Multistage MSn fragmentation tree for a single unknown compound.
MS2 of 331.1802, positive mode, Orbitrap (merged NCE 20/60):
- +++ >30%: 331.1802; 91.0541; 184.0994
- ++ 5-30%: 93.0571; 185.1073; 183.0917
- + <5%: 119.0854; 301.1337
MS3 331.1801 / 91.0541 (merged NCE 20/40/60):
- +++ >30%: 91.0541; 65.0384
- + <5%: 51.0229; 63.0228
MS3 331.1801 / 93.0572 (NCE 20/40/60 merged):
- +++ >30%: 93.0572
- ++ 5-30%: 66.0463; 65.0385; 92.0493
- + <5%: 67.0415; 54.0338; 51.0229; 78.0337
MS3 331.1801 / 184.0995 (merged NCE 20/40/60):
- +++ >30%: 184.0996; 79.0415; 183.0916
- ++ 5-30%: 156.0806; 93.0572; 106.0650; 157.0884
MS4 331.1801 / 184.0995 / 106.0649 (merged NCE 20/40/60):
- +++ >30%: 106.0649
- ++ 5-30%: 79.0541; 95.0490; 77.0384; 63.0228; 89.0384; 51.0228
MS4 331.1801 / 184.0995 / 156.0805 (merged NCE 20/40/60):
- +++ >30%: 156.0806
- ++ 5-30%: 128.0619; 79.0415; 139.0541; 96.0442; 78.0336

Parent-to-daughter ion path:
C22H23N2O+, minus C15H16N2O gives C7H7+
C22H23N2O+, minus C16H16NO gives C6H7N+
C22H23N2O+, minus C10H11O gives C12H12N2+, minus C5H4N gives C7H8N+
C22H23N2O+, minus C10H11O gives C12H12N2+, minus CH2N gives C11H10N+
Which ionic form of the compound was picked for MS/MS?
[M+H]+
What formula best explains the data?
C22H22N2O
In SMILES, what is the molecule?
CCC(C(=O)Nc1ccc(Cc2ccncc2)cc1)c1ccccc1
